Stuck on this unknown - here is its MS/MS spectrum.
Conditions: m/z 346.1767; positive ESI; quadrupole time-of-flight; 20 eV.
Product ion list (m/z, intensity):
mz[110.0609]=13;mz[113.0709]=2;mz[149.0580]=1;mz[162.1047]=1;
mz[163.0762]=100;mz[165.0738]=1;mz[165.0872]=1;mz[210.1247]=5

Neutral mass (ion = [M+H]+): 346.1767 - 1.0073 = 345.1694 Da.
The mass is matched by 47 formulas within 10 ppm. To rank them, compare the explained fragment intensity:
C11H23N9O2S -0.3 ppm, 100%
C18H23N3O4 +1.6 ppm, 100%
C15H24FN3O5 -1.7 ppm, 100%
C13H24ClN7O2 +4.1 ppm, 100%
C12H24N7O3P +4.6 ppm, 100%
Candidate C18H23N3O4 preferred (+1.6 ppm, RDBE 9); candidates such as C11H23N9O2S achieve the same coverage only with more heteroatom kinds.
Given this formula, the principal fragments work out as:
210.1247 C10H16N3O2+, loss of C8H8O2
163.0762 C10H11O2+, loss of C8H13N3O2
110.0609 C6H8NO+, loss of C12H16N2O3
Each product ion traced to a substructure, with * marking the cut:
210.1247 *C(C)NC(=O)N(C)Cc1c(C)noc1C
163.0762 *C(C)c1ccc2c(c1)OCCO2
110.0609 *Cc1c(C)noc1C
Structure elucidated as Cc1noc(C)c1CN(C)C(=O)NC(C)c1ccc2c(c1)OCCO2; its formula is C18H23N3O4.
Isomers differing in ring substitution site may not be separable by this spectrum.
